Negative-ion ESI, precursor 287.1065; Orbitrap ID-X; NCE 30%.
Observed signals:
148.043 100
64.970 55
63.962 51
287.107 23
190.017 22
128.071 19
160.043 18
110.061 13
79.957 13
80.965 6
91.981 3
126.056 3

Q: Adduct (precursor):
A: [M-H]-
Q: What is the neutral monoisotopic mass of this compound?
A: 288.1144
Q: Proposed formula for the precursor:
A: C12H19N2O4S-
Q: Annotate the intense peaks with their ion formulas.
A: 190.017 C6H8NO4S-; 160.043 C6H10NO2S-; 148.043 C5H10NO2S-; 128.071 C6H10NO2-; 110.061 C6H8NO-; 79.957 O3S-; 64.970 HO2S-; 63.962 O2S-
Q: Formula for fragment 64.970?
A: HO2S-
Q: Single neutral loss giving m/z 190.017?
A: C6H11N
Q: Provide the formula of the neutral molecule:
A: C12H20N2O4S
Q: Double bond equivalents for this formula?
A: 4
Q: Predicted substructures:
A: carboxylic acid; sulfonamide; piperidine
Q: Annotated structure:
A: C=CCN(CC=C)S(=O)(=O)N1CCC(C(=O)O)CC1
